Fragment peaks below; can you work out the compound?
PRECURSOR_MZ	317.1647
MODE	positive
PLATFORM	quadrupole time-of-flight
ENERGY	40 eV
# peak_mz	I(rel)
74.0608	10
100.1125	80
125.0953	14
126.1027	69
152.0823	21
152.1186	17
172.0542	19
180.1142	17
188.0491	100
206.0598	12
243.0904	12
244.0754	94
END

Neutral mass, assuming [M+H]+: 317.1647 - 1.0073 = 316.1574 Da.
Got 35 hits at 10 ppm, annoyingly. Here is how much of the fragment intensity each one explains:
C11H18F2N8O +0.8 ppm, 96%
C13H24N4O3S +1.6 ppm, 100%
C11H26FN2O5P +3.4 ppm, 97%
C13H24N4O3S is favoured by the fragmentation data (+1.6 ppm; RDBE 4).
Can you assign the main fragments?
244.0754 C9H14N3O3S+, loss of C4H11N
188.0491 C6H10N3O2S+, loss of C7H15NO
172.0542 C6H10N3OS+, loss of C7H15NO2
126.1027 C6H12N3+, loss of C7H13NO3S
100.1125 C6H14N+, loss of C7H11N3O3S
Assigned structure CC(C)CNC(=O)C(C)S(=O)(=O)c1nc(C(C)(C)C)n[nH]1; molecular formula C13H24N4O3S.
